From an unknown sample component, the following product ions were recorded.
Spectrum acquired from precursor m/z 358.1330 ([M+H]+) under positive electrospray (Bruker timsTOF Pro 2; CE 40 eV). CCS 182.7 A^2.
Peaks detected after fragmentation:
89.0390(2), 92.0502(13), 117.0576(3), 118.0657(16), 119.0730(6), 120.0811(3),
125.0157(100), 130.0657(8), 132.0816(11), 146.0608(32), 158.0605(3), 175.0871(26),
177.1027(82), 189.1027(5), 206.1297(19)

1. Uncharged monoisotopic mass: 357.1244
2. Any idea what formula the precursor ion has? C19H21ClN3O2+
3. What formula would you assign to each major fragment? 206.1297 C11H16N3O+; 177.1027 C10H13N2O+; 175.0871 C10H11N2O+; 146.0608 C9H8NO+; 125.0157 C7H6Cl+
4. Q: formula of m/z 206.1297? C11H16N3O+
5. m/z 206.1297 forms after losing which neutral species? C8H5ClO
6. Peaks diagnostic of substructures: 125.0157 = chlorobenzyl
7. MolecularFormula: C19H20ClN3O2
8. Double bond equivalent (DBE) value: 11
9. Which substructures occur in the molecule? amide; lactam; benzene ring; pyridine; aryl chloride
10. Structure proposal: CN1C(=O)CC(CNC(=O)Cc2ccccc2Cl)C1c1cccnc1
